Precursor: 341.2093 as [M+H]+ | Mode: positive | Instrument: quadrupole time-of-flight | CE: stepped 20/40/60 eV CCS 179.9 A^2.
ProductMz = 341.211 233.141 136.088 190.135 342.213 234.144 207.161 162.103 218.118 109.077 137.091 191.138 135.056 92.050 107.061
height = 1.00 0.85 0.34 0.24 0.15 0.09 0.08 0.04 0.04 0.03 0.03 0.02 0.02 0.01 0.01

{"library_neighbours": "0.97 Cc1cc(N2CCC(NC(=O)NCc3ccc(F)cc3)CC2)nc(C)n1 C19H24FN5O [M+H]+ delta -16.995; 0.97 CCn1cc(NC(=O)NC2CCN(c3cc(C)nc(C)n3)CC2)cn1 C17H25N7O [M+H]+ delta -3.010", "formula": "C18H24N6O", "fragments": "233.141 C12H17N4O+, 218.118 C11H14N4O+, 207.161 C11H19N4+, 190.135 C11H16N3+, 162.103 C9H12N3+, 136.088 C7H10N3+, 109.077 C6H9N2+", "smiles": "CCc1cc(N2CCC(NC(=O)NCc3ccncc3)CC2)ncn1"}
